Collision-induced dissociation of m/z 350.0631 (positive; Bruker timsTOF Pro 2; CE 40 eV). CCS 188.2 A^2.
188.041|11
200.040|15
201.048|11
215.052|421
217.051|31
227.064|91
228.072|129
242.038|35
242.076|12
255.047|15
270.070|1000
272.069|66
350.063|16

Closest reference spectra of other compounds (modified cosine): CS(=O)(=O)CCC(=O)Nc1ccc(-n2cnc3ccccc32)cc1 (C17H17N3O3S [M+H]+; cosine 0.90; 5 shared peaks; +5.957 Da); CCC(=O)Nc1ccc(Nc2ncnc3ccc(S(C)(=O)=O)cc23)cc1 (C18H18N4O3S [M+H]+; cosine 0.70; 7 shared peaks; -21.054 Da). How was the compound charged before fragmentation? [M+H]+. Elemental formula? C15H15N3O3S2. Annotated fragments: 270.070 C14H12N3OS+; 242.038 C12H8N3OS+. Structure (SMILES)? CC(C(=O)Nc1ccc(-c2cn3ccsc3n2)cc1)S(C)(=O)=O.
